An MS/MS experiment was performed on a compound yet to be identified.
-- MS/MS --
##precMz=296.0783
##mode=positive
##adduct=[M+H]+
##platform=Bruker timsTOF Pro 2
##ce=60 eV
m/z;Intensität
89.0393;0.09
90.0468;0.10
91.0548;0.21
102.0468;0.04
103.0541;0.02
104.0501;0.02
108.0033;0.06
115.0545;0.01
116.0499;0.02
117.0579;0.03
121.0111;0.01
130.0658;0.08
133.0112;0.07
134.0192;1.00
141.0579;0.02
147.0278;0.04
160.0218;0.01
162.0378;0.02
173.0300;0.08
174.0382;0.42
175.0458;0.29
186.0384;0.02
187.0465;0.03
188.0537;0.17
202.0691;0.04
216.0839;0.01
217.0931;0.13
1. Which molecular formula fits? C14H17NO2S2
2. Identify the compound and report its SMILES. CCCCc1nc(-c2ccc(S(C)(=O)=O)cc2)cs1
